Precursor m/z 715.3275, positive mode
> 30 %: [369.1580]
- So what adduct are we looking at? [2M+Na]+
- Neutral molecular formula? C22H22N2O2
- What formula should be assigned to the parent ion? C44H44N4NaO4+
- Which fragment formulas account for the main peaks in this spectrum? 369.1580 C22H22N2NaO2+
- Instrument: Bruker timsTOF Pro 2
- Energy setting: 20 eV
- CCS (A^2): 269.1
